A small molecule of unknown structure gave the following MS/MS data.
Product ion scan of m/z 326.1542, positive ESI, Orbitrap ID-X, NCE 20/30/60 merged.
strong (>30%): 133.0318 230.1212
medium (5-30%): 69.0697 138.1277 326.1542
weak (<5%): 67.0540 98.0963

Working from [M+H]+: M = 326.1542 - 1.0073 = 325.1469 Da.
Accurate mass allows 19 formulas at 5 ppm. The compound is C15H23N3O3S (+2.8 ppm, 6 rings plus double bonds).
Breaking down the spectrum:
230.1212 C11H20NO2S+, loss of C4H4N2O
138.1277 C9H16N+, loss of C6H8N2O3S
133.0318 C5H9O2S+, loss of C10H15N3O
69.0697 C5H9+, loss of C10H15N3O3S
Each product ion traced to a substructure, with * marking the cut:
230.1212 *CC1CCN(CC2CCS(=O)(=O)C2)CC1
133.0318 *CC1CCS(=O)(=O)C1
With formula C15H23N3O3S, the structure that explains the spectrum is O=S1(=O)CCC(CN2CCC(COc3ncccn3)CC2)C1.
